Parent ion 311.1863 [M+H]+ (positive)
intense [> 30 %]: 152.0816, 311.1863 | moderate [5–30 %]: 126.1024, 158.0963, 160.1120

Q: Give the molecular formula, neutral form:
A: C18H22N4O
Q: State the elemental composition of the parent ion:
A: C18H23N4O+
Q: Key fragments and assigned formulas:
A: 160.1120 C11H14N+, 158.0963 C11H12N+, 152.0816 C7H10N3O+, 126.1024 C6H12N3+
Q: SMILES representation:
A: CCc1cc(NC(=O)C(C)c2cn(C)c3ccccc23)n(C)n1
Q: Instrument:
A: Orbitrap ID-X
Q: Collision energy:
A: 20% (normalized)
